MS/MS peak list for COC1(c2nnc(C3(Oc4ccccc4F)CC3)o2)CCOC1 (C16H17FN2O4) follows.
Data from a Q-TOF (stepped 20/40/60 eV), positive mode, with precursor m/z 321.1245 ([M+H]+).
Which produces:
#mass/charge,Height,annotation
321.1254,999,C16H18FN2O4+
289.0990,99,C15H14FN2O3+
261.1025,29,C14H14FN2O2+
221.0727,164,C11H10FN2O2+
219.0571,62,C11H8FN2O2+
163.0558,328,
151.0560,24,C9H8FO+
135.0607,37,C9H8F+
133.0452,88,C9H6F+
115.0548,293,C9H7+
109.0451,105,C7H6F+
103.0547,31,C8H7+
101.0603,952,C5H9O2+
73.0291,40,C3H5O2+
71.0499,181,C4H7O+
69.0344,44,C4H5O+
